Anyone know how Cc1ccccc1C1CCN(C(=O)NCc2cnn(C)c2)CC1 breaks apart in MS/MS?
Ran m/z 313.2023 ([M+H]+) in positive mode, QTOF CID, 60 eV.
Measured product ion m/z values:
TALL: 105.0707 [C8H9+],95.0611 [C5H7N2+] | MEDIUM: 144.0944 [C11H12+],138.0669 [C6H8N3O+],131.0860 [C10H11+],129.0706 [C10H9+],117.0704 [C9H9+],83.0611 [C4H7N2+]
CCS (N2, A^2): 190.1
